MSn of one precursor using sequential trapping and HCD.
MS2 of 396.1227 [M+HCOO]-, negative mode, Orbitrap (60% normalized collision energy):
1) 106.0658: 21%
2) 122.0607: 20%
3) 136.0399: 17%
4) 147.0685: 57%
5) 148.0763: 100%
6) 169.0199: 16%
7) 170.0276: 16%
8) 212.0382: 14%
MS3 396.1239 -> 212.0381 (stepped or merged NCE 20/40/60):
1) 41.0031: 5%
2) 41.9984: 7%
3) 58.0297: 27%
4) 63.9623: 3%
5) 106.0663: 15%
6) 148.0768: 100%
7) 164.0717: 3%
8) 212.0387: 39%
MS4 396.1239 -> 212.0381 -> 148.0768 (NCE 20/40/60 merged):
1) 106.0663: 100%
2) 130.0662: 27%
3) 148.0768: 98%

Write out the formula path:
C17H22N3O6S- -(C8H12N2O3)-> C9H10NO3S- -(O2S)-> C9H10NO-
1. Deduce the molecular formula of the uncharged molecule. C16H21N3O4S
2. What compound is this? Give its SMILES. CC(=O)Nc1cc(S(=O)(=O)N2CCN(C3CC3)C(=O)C2)ccc1C
